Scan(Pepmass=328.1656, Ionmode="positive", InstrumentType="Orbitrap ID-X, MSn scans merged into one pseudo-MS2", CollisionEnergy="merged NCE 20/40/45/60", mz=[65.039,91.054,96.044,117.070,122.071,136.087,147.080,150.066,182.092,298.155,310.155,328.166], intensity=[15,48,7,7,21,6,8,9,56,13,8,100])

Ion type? [M+H]+. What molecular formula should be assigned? C18H21N3O3. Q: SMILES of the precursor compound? C1COC(c2nnc3n2CC(C(=O)OC)CC3)C1c1ccccc1.
